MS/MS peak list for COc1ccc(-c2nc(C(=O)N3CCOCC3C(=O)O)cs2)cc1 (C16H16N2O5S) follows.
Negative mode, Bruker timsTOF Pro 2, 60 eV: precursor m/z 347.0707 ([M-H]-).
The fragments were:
{"mz": [118.0304, 131.0377, 142.0300, 170.0293, 175.0096, 190.0331, 200.0178],
 "intensity": [100, 25, 38, 4, 21, 15, 6],
 "label": ["", "", "", "", "C9H5NOS-", "C10H8NOS-", "C11H6NOS-"]}
